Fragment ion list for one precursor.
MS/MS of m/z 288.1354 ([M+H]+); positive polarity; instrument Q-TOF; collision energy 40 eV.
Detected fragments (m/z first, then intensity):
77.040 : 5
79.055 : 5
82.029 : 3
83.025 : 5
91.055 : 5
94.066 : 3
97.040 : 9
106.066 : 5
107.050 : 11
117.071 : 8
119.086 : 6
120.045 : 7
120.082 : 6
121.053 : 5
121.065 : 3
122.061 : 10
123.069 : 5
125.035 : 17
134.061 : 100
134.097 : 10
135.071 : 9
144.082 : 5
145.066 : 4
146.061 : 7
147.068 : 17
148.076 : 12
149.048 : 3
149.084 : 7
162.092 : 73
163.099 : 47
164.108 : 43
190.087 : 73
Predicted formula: C15H17N3O3. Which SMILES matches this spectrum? Cc1ccc2c(c1)N(C(=O)Cc1nnc(C)o1)CC(C)O2.
